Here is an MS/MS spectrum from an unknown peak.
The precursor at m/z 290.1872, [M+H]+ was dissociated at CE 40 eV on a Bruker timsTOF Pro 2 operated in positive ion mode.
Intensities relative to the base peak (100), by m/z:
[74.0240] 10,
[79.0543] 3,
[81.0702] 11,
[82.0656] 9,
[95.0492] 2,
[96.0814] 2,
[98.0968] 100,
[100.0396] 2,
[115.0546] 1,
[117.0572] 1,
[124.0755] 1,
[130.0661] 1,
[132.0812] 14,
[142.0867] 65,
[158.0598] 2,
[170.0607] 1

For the [M+H]+ case the neutral comes to 290.1872 - 1.0073 = 289.1799 Da.
Even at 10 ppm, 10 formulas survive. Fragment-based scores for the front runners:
C13H24FN3O3 -0.9 ppm, 91%
C16H23N3O2 +3.1 ppm, 99%
C9H20FN9O +8.4 ppm, 93%
The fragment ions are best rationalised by C16H23N3O2 (delta +3.1 ppm, RDBE 7).
Candidate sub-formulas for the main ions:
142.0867 C7H12NO2+, loss of C9H12N2
132.0812 C9H10N+, loss of C7H14N2O2
98.0968 C6H12N+, loss of C10H12N2O2
82.0656 C5H8N+, loss of C11H16N2O2
81.0702 C6H9+, loss of C10H15N3O2
79.0543 C6H7+, loss of C10H17N3O2
Q: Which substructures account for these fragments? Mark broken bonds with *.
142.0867 *C(=O)N1CCC(C)(O)CC1
132.0812 *C1Cc2ccccc2C1N
98.0968 *N1CCC(*)(C)CC1
79.0543 *c1ccccc1*
Candidate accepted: CC1(O)CCN(C(=O)NC2Cc3ccccc3C2N)CC1, C16H23N3O2.
